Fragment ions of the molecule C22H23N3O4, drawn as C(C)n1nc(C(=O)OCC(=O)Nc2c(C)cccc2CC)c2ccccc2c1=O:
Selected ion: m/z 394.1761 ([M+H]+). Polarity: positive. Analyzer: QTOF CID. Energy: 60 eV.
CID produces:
abundant (>30%): [102.034 [C7H4N+], 130.029 [C8H4NO+]]
less abundant (5-30%): [90.035, 117.045 [C7H5N2+], 130.041, 145.040 [C8H5N2O+], 173.072 [C10H9N2O+]]
CCS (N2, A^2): 190.5
